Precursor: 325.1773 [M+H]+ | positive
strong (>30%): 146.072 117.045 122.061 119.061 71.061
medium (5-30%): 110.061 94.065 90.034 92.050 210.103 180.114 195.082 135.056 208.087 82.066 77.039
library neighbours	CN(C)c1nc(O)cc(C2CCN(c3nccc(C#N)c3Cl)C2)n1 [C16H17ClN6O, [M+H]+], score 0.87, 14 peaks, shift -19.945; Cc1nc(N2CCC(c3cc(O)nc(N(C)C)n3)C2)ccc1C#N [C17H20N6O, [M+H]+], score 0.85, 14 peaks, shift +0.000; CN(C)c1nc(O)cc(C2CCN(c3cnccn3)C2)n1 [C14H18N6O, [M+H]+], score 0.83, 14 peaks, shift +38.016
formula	C17H20N6O
groups	nitrile, pyridine, pyrrolidine, pyrimidine
smiles	n1c(O)cc(C2CCN(c3nccc(C)c3C#N)C2)nc1N(C)C
name	2-{3-[2-(dimethylamino)-6-hydroxypyrimidin-4-yl]pyrrolidin-1-yl}-4-methylpyridine-3-carbonitrile
instrument	Bruker timsTOF Pro 2
collision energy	60 eV
ccs	174.2
